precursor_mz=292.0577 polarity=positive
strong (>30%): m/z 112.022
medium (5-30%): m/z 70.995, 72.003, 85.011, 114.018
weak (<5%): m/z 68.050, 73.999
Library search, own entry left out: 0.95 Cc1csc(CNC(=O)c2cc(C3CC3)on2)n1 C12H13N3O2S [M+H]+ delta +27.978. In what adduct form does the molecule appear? [M+H]+. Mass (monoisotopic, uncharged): 291.0500. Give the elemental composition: C13H13N3OS2. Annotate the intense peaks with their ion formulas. 112.022 C5H6NS+. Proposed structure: CCc1cc2c(=O)n(Cc3nc(C)cs3)cnc2s1. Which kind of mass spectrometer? Bruker timsTOF Pro 2. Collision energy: 40 eV. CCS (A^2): 166.0.
